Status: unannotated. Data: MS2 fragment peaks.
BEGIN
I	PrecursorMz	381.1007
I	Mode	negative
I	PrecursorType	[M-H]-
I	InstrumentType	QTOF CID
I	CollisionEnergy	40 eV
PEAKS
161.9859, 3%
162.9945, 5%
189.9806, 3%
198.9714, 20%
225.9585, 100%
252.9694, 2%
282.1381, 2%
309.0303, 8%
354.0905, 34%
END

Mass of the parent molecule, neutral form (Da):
382.1076
Report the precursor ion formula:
C16H19Cl2N6O-
Dominant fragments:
354.0905 C15H18Cl2N5O-
Which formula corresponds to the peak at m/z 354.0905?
C15H18Cl2N5O-
What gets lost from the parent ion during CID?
CHN (hydrogen cyanide) to 354.0905
Neutral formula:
C16H20Cl2N6O
Ring/double-bond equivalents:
9
Substructure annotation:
primary amine; urea; pyridine; piperidine; pyrazole; aryl chloride
Translate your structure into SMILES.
CC1CCCN(C(=O)Nc2cnn(-c3ncc(Cl)cc3Cl)c2)C1CN
